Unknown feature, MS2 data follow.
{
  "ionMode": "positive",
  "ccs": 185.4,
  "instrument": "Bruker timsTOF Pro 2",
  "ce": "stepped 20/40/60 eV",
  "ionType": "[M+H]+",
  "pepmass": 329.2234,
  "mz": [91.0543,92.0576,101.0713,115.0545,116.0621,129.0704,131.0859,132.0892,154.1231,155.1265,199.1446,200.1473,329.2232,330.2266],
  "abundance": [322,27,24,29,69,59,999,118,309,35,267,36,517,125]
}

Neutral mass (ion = [M+H]+): 329.2234 - 1.0073 = 328.2161 Da.
Only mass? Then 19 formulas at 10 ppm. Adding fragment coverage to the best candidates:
C13H28N8S +1.1 ppm, 59%
C20H28N2O2 +3.2 ppm, 86%
C15H26F2N6 -7.9 ppm, 57%
C13H25FN8O +7.9 ppm, 71%
C25H28 -9.1 ppm, 61%
Highest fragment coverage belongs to C20H28N2O2, which deviates by +3.2 ppm and has RDBE 8.
Fragments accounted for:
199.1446 C10H19N2O2+, loss of C10H10
154.1231 C9H16NO+, loss of C11H13NO
131.0859 C10H11+, loss of C10H18N2O2
116.0621 C9H8+, loss of C11H21N2O2
91.0543 C7H7+, loss of C13H22N2O2; benzyl/tropylium
Substructures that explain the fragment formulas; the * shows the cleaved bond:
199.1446 *NC(=O)CN1CCOC2CCCCC21
154.1231 *CN1CCOC2CCCCC21
131.0859 *C1CCCc2ccccc21
116.0621 *CCCc1ccccc1*
These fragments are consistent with 2-(octahydro-2H-1,4-benzoxazin-4-yl)-N-(1,2,3,4-tetrahydronaphthalen-1-yl)acetamide, C20H28N2O2 (O=C(CN1CCOC2CCCCC21)NC1CCCc2ccccc21).
